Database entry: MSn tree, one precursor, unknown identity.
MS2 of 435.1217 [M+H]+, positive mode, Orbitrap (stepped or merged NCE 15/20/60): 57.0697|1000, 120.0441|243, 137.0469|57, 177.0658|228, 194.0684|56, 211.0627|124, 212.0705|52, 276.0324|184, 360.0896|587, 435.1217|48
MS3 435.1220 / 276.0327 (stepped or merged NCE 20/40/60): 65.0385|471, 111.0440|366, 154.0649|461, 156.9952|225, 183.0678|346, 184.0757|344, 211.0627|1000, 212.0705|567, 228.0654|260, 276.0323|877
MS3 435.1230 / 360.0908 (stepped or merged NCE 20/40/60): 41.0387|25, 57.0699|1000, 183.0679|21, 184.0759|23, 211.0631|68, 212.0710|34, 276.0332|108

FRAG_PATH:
C20H23N2O7S+, minus C7H13NO3 gives C13H10NO4S+
C20H23N2O7S+, minus C2H5NO2 gives C18H18NO5S+
Determine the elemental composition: C20H22N2O7S. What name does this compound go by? Sivelestat. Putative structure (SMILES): CC(C)(C)C(=O)Oc1ccc(S(=O)(=O)Nc2ccccc2C(=O)NCC(=O)O)cc1.
